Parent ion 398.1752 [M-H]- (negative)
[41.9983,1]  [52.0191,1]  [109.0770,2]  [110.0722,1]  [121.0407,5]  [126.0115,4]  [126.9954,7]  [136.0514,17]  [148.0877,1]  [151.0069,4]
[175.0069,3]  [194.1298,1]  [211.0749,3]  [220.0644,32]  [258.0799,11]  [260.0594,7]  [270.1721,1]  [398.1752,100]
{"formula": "C21H26ClN5O", "fragments": "258.0799 C14H13ClN3-, 220.0644 C11H11ClN3-, 136.0514 C6H6N3O-", "smiles": "Cc1nn(-c2ccc(Cl)cc2)c(NC(=O)C(C)Cc2c(C)nn(C)c2C)c1C", "instrument": "Orbitrap ID-X", "collision_energy": "merged NCE 20/45/60"}
